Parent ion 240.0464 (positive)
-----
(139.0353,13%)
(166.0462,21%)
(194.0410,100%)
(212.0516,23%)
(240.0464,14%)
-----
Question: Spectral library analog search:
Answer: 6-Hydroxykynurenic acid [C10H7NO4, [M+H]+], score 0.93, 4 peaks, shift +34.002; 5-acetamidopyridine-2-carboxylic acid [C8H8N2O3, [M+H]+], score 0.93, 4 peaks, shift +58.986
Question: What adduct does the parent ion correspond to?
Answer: [M+H]+
Question: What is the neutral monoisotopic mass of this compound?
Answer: 239.0394
Question: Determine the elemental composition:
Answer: C11H7F2NO3
Question: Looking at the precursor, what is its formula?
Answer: C11H8F2NO3+
Question: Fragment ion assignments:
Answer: 212.0516 C10H8F2NO2+, 194.0410 C10H6F2NO+, 166.0462 C9H6F2N+
Question: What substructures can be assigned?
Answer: carboxylic acid; benzene ring; aryl fluoride
Question: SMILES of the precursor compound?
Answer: O=C(O)Cc1coc(-c2ccc(F)c(F)c2)n1
Question: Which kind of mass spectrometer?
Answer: Orbitrap ID-X
Question: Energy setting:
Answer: NCE 20
